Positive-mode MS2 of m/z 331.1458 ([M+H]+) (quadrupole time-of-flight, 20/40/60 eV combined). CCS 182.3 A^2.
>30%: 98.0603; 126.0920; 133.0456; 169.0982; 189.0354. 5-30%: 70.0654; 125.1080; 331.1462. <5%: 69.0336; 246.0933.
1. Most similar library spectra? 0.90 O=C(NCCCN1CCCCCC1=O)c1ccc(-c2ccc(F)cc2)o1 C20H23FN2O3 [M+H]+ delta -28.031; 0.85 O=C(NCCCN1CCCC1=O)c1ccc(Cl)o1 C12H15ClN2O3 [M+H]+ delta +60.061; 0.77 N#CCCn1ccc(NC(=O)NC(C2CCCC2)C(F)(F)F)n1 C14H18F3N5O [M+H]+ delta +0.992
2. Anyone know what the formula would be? C18H19FN2O3
3. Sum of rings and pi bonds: 10
4. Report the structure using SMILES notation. O=C(NCCCN1CCCC1=O)c1ccc(-c2ccc(F)cc2)o1
